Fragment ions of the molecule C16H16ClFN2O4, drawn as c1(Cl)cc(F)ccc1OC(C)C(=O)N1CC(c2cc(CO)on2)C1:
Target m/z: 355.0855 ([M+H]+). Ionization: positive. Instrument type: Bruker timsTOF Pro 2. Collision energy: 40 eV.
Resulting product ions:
- 82.0644 (6.4)
- 109.0449 (7.8)
- 123.0553 (7.1)
- 126.0553 (100.0)
- 151.0868 (7.7)
- 155.0809 (13.6)
- 173.0164 (10.9)
- 181.0978 (6.7)
CCS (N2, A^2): 180.7
